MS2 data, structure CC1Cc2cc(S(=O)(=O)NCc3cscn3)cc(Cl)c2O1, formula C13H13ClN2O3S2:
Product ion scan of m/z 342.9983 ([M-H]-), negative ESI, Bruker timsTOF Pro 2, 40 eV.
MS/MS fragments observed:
mz = { 343.0027, 245.9999, 230.9892, 210.0232, 167.0272, 131.0507, 130.0432, 113.0205, 113.0171, 111.0034, 86.0075, 83.9921, 63.9627 };
abundance = { 8, 100, 56, 19, 51, 10, 4, 3, 2, 2, 3, 28, 4 };
CCS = 179.2
